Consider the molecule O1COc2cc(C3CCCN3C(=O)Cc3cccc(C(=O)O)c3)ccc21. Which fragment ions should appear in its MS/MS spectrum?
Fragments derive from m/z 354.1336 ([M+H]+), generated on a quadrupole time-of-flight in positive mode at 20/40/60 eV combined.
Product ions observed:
70.0660;14%
91.0548;16%
115.0546;36%
117.0704;100%
127.0547;8%
135.0448;28%
145.0655;40%
175.0762;95%
192.1028;14%
232.0973;17%
336.1243;11%
354.1348;71%
